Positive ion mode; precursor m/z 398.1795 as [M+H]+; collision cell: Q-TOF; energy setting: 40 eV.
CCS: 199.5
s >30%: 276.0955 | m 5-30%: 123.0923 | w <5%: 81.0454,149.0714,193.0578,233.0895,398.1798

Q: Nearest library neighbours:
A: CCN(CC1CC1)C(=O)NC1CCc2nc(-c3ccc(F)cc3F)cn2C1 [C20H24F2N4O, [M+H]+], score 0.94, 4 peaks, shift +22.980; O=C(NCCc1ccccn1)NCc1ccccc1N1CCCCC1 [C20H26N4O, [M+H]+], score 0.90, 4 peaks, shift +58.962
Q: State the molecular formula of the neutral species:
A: C21H21F2N5O
Q: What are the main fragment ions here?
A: 276.0955 C14H12F2N3O+; 233.0895 C13H11F2N2+
Q: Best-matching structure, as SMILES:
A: O=C(NC1CCc2nc(-c3ccc(F)cc3F)cn2C1)c1ncc2n1CCCC2
